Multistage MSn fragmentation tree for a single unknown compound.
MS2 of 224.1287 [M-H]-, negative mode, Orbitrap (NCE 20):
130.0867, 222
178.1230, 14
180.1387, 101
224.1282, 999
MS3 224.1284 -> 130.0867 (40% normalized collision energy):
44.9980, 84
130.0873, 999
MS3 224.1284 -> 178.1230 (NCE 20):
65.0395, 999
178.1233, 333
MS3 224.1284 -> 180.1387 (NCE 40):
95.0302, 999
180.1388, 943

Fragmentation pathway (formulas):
C12H18NO3- -(C6H6O)-> C6H12NO2-
C12H18NO3- -(CH2O2)-> C11H16NO-
C12H18NO3- -(CO2)-> C11H18NO-
{"formula": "C12H19NO3", "smiles": "CC(C)(C)C(NC(=O)C1CC=CC1)C(=O)O"}
